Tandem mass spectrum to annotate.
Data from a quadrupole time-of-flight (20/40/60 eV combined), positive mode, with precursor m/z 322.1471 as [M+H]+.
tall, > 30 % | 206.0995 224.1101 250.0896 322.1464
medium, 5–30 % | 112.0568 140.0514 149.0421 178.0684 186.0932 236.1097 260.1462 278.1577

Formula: C14H21F2NO5. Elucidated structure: C1(O)(C(F)(F)C(=O)OCC)CCN(C(=O)OCC2CC2)CC1. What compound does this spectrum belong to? cyclopropylmethyl 4-(2-ethoxy-1,1-difluoro-2-oxoethyl)-4-hydroxypiperidine-1-carboxylate.
